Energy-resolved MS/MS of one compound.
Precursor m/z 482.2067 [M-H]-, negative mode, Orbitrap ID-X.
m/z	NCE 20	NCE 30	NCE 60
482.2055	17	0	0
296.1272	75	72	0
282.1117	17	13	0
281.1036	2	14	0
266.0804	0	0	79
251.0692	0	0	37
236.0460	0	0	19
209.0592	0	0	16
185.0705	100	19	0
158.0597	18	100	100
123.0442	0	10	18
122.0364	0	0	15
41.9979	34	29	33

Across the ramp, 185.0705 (C11H9N2O-) is the base peak at the low end and 158.0597 (C10H8NO-) at the high end.
Question: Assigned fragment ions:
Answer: 296.1272 C18H18NO3-, 282.1117 C17H16NO3-, 281.1036 C17H15NO3-, 266.0804 C16H12NO3-, 251.0692 C16H11O3-, 185.0705 C11H9N2O-, 158.0597 C10H8NO-, 123.0442 C7H7O2-
Question: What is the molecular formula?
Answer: C29H29N3O4
Question: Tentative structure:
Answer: COc1ccc(C2C(C(=O)NCCc3c[nH]c4ccccc34)c3ccccc3C(=O)N2C)cc1OC
